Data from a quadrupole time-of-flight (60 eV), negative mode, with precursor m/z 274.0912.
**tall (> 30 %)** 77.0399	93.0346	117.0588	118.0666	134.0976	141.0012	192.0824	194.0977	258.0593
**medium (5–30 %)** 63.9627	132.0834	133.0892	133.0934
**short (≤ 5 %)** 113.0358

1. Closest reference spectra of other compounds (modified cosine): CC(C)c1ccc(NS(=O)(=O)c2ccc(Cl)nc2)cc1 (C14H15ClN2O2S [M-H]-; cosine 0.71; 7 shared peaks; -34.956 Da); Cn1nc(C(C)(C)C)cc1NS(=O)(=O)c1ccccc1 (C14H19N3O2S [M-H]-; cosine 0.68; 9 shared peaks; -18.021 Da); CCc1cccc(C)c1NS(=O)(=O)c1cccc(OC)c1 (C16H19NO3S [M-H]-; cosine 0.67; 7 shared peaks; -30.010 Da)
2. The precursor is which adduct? [M-H]-
3. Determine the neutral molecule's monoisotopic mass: 275.0980
4. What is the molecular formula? C15H17NO2S
5. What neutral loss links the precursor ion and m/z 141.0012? C9H11N
6. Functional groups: aniline nitrogen; sulfonamide; benzene ring
7. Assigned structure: c1ccccc1S(=O)(=O)Nc1ccc(C(C)C)cc1
8. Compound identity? N-[4-(propan-2-yl)phenyl]benzenesulfonamide
